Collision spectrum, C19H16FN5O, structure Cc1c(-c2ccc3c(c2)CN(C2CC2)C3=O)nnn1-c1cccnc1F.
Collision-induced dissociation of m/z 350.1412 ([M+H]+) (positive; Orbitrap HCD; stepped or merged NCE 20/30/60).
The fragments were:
strong (>30%): 281.0965 322.1355 350.1414 [C19H17FN5O+]
medium (5-30%): 130.0649 [C9H8N+] 131.0728 158.0600 [C10H8NO+] 185.0710 224.0748 225.1030 226.1107 237.0828 252.0937 [C15H11FN3+] 253.1012 279.1296 280.0888 [C16H11FN3O+] 282.1043
